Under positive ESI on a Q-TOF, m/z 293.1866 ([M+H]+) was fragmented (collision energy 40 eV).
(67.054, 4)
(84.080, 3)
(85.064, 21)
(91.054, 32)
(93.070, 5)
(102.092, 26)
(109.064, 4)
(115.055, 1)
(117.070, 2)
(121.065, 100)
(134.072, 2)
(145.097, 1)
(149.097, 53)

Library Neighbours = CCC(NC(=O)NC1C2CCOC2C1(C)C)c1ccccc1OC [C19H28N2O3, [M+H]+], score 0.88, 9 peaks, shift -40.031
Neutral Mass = 292.1787
Formula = C16H24N2O3
Groups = methoxy, urea, benzene ring
Name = 1-[2-(2-methoxyphenyl)propan-2-yl]-3-[(oxolan-2-yl)methyl]urea
Smiles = COc1ccccc1C(C)(C)NC(=O)NCC1CCCO1
